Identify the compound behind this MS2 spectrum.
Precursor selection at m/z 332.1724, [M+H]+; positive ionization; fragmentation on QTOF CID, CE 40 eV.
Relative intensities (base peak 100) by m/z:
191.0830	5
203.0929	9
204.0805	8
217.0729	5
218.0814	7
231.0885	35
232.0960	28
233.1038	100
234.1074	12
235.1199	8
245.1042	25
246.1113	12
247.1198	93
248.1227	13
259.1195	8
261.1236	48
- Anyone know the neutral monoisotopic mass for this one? 331.1644
- Determine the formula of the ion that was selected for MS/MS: C16H22N5O3+
- Fragment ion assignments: 259.1195 C13H15N4O2+; 247.1198 C12H15N4O2+; 245.1042 C12H13N4O2+; 235.1199 C11H15N4O2+; 233.1038 C11H13N4O2+; 231.0885 C11H11N4O2+; 217.0729 C10H9N4O2+; 203.0929 C10H11N4O+
- Composition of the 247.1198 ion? C12H15N4O2+
- For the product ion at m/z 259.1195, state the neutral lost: C3H7NO
- Neutral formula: C16H21N5O3
- What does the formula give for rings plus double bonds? 9
- Can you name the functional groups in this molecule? lactam, methoxy, aniline nitrogen, benzene ring, piperazine, pyrimidine
- Tentative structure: CCN1CCN(c2nc(N)c3cc(OC)c(OC)cc3n2)CC1=O
